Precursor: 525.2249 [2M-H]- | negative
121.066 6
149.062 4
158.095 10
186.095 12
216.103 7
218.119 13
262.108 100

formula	C14H17NO4
precursor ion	C28H33N2O8-
groups	carboxylic acid; amide; methoxy; benzene ring; pyrrolidine
smiles	COCc1ccc(C(=O)N2CCCC2C(=O)O)cc1
instrument	Bruker timsTOF Pro 2
collision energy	40 eV
ccs	221.8
